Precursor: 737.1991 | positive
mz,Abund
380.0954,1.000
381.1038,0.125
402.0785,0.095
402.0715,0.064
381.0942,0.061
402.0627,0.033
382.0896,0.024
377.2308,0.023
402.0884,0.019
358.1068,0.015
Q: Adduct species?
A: [2M+Na]+
Q: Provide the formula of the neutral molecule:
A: C16H20FNO5S
Q: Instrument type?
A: Bruker timsTOF Pro 2
Q: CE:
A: 40 eV
